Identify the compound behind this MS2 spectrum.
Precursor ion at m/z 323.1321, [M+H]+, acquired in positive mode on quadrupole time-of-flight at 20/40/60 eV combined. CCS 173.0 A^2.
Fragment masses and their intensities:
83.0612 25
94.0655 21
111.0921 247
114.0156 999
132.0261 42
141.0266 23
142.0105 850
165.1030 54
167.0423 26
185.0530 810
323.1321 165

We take [M+H]+, so the intact neutral weighs 323.1321 - 1.0073 = 322.1248 Da.
Elemental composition C15H16F2N4O2 (+2.1 ppm, RDBE 9), picked from 51 formulas within 10 ppm.
How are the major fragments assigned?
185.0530 C8H7F2N2O+, loss of C7H10N2O
142.0105 C6H2F2NO+, loss of C9H15N3O
114.0156 C5H2F2N+, loss of C10H15N3O2
111.0921 C6H11N2+, loss of C9H6F2N2O2
These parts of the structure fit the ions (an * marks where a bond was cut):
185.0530 *C(C)NC(=O)c1ncc(F)cc1F
142.0105 *C(=O)c1ncc(F)cc1F
114.0156 *c1ncc(F)cc1F
Best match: CC(NC(=O)c1ncc(F)cc1F)c1nc(C2CCCC2)no1 [C15H16F2N4O2]
